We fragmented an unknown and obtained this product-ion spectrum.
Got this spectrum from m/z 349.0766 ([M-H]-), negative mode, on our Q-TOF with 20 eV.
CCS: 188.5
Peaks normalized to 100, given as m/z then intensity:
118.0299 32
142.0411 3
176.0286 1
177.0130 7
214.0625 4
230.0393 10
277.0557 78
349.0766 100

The [M-H]- assignment implies a neutral mass of 349.0766 + 1.0073 = 350.0839 Da.
Got 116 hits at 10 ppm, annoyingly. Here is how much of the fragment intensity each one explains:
C18H14N4O2S +0.4 ppm, 100%
C15H12F2N4O4 +3.5 ppm, 100%
C13H9F3N8O -3.6 ppm, 100%
Fragments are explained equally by C18H14N4O2S and C15H12F2N4O4; identified formula C18H14N4O2S (+0.4 ppm, RDBE 14).
How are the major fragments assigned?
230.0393 C11H8N3OS-, loss of C7H5NO
118.0299 C7H4NO-, loss of C11H9N3OS
Putative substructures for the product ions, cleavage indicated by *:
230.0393 *C(C)C(=O)Nc1nc(-c2ccccc2)ns1
118.0299 *Oc1ccc(C#N)cc1
The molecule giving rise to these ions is CC(Oc1ccc(C#N)cc1)C(=O)Nc1nc(-c2ccccc2)ns1 (C18H14N4O2S).
Configuration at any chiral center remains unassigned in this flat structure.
